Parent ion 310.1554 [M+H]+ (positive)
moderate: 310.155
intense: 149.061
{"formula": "C18H19N3O2", "name": "N-(2-cyanoethyl)-3-methoxy-4-methyl-N-[(pyridin-2-yl)methyl]benzamide", "smiles": "COc1cc(C(=O)N(CCC#N)Cc2ccccn2)ccc1C", "instrument": "Bruker timsTOF Pro 2", "collision_energy": "20 eV", "ccs": "174.0"}
